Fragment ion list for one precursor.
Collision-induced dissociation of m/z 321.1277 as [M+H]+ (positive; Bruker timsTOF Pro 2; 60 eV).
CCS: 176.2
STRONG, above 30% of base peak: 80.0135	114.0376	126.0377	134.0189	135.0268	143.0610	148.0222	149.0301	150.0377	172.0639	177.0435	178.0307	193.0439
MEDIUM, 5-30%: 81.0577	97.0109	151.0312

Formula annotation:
C16H20N2O3S
Canonical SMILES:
CCOC(=O)CCCCn1nc(-c2ccc(C)s2)ccc1=O
